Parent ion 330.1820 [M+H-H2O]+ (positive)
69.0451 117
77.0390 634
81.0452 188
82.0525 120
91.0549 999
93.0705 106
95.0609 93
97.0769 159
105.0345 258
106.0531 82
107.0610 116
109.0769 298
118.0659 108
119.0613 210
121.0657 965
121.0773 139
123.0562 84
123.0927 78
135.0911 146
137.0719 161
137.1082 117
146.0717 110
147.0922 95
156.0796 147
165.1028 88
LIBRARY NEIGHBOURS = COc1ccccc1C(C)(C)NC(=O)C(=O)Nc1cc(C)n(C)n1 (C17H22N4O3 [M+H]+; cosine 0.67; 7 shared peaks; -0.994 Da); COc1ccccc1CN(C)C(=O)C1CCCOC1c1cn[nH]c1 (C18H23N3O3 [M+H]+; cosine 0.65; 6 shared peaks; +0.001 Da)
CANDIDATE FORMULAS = C13H28F3N3O2S (-0.4 ppm), C18H25N3O4 (+2.3 ppm), C18H28ClF2NO (+7.3 ppm); 35 CHNOPSFCl formulas within 10 ppm
FORMULA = C18H25N3O4
FRAGMENTS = 121.0657 C8H9O+; 91.0549 C7H7+; 77.0390 C6H5+
GROUPS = amide, urea, benzene ring, piperazine
NAME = 4-(2,3-dihydro-1,4-benzodioxine-5-carbonyl)-N,N,3,3-tetramethylpiperazine-1-carboxamide
SMILES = CN(C)C(=O)N1CCN(C(=O)c2cccc3c2OCCO3)C(C)(C)C1
INSTRUMENT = Bruker timsTOF Pro 2
COLLISION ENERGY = 60 eV
CCS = 177.4
